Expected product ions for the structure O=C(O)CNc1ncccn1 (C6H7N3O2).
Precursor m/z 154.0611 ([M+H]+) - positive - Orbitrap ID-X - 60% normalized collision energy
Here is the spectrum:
abundant (30-100%) | 81.045 [C4H5N2+]	97.040	108.056 [C5H6N3+]
less abundant (5-30%) | 54.034
low abundance (0-5%) | 42.034 [C2H4N+]	52.018	70.029	79.029 [C4H3N2+]
